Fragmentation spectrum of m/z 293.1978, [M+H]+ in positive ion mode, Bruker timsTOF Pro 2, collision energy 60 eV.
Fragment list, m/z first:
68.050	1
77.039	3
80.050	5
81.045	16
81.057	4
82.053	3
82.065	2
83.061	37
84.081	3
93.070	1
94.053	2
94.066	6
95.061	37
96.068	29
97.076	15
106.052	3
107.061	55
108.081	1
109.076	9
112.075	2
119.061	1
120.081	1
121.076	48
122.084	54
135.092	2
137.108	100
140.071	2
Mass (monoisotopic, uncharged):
292.1899
What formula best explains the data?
C15H24N4O2
Please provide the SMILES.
CC(C)C(NC(=O)C1CCN(C)C(=O)C1)c1nccn1C
Name:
1-methyl-N-[2-methyl-1-(1-methyl-1H-imidazol-2-yl)propyl]-2-oxopiperidine-4-carboxamide
